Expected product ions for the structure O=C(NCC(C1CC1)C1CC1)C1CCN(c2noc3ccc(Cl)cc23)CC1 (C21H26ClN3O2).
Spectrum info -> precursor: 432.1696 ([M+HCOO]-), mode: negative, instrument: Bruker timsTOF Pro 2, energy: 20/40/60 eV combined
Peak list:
116.0127: 6 C7H2NO- / 151.9901: 100 C7H3ClNO- / 152.0745: 2 / 165.9883: 3 / 165.9943: 4 C7H3ClN2O- / 167.0023: 28 C7H4ClN2O- / 237.0633: 3 / 386.1635: 95 C21H25ClN3O2- / 387.1604: 11 / 387.1716: 23 C21H26ClN3O2- / 397.1212: 3 / 432.1696: 3
